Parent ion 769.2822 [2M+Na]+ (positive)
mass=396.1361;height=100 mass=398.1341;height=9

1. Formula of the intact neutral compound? C19H23N3O3S
2. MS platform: Bruker timsTOF Pro 2
3. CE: 40 eV
4. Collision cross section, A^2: 281.0
